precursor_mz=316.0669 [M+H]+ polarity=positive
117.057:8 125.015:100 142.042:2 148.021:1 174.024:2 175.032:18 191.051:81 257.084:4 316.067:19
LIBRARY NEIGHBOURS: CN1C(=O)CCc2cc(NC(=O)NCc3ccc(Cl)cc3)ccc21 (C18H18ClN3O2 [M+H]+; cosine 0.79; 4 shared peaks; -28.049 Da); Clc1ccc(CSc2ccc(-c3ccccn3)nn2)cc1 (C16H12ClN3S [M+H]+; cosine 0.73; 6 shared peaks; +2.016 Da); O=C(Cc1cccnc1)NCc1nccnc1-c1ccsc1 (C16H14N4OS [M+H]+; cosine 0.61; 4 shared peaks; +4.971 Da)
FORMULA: C16H14ClN3S
FRAGMENTS: 191.051 C9H9N3S+, 175.032 C9H7N2S+, 125.015 C7H6Cl+
DIAGNOSTIC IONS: 125.015 = chlorobenzyl
SMILES: Nn1cc(-c2ccccc2)nc1SCc1ccccc1Cl
NAME: 2-[(2-chlorobenzyl)sulfanyl]-4-phenyl-1H-imidazol-1-amine
INSTRUMENT: Orbitrap ID-X
COLLISION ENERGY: 30% (normalized)
